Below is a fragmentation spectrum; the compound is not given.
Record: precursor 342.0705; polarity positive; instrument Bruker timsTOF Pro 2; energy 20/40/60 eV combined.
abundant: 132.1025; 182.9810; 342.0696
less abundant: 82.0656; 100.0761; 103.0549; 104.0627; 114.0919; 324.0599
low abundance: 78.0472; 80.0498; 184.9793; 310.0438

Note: [M+H]+ assumed; M = 342.0705 - 1.0073 = 341.0632 Da.
Allowing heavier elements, C15H20BrNO3 fits at +1.7 ppm (RDBE 6).
Explained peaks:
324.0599 C15H19BrNO2+, loss of water (H2O)
182.9810 C8H8Br+, loss of C7H13NO3
132.1025 C6H14NO2+, loss of C9H7BrO
114.0919 C6H12NO+, loss of C9H9BrO2
104.0627 C8H8+, loss of C7H13BrNO3
103.0549 C8H7+, loss of C7H14BrNO3
100.0761 C5H10NO+, loss of C10H11BrO2
82.0656 C5H8N+, loss of C10H13BrO3
78.0472 C6H6+, loss of C9H15BrNO3
The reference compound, COC1CC(CO)N(C(=O)Cc2ccc(Br)cc2C)C1, has the formula C15H20BrNO3.
